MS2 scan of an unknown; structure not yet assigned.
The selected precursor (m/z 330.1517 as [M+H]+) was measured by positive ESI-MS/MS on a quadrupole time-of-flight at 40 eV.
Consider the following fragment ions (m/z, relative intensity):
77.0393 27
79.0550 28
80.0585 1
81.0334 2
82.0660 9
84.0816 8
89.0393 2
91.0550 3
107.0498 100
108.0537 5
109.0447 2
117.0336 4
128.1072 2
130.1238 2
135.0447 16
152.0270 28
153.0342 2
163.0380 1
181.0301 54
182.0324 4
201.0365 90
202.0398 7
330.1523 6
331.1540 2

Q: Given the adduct [M+H]+, what is the neutral mass? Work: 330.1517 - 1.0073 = 329.1444 Da.
Neutral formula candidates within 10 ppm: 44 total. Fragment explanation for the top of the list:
C16H21F2NO4 +1.7 ppm, 95%
C14H18F3N5O -5.8 ppm, 97%
C15H19N7S +6.6 ppm, 96%
C14H18F3N5O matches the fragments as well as C16H21F2NO4; still, the formula is C16H21F2NO4 (+1.7 ppm, RDBE 6).
Annotated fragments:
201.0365 C9H7F2O3+, loss of C7H15NO
181.0301 C9H6FO3+, loss of C7H16FNO
152.0270 C8H5FO2+, loss of C8H17FNO2
117.0336 C8H5O+, loss of C8H17F2NO3
84.0816 C5H10N+, loss of C11H12F2O4
82.0660 C5H8N+, loss of C11H14F2O4
Candidate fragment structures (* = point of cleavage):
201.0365 *Cc1ccc(CO)c2c1OC(F)(F)O2
Structure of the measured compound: (7-{[3-(ethoxymethyl)pyrrolidin-1-yl]methyl}-2,2-difluoro-1,3-dioxaindan-4-yl)methanol, C16H21F2NO4, CCOCC1CCN(Cc2ccc(CO)c3c2OC(F)(F)O3)C1.
